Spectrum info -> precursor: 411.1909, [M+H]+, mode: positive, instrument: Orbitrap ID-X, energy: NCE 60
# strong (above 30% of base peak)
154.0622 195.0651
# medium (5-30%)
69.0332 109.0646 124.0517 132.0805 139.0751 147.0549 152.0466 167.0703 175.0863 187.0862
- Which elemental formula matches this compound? C23H26N2O5
- 2D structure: COc1cc(C(=O)Nc2ccc3c(c2)N(C(=O)C2CC2)CCC3)cc(OC)c1OC
